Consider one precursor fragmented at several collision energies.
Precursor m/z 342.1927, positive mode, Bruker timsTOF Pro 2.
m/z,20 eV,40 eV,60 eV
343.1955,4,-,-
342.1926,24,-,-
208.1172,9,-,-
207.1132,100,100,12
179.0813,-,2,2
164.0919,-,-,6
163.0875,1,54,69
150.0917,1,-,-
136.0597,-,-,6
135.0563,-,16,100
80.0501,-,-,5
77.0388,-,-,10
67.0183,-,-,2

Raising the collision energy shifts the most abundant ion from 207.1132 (C11H15N2O2+) to 135.0563 (C7H7N2O+).
1. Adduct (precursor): [M+H]+
2. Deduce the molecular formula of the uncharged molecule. C18H23N5O2
3. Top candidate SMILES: CCn1nc(C(=O)N2CCc3ncncc3C2)c2c1C(C)OC(C)C2
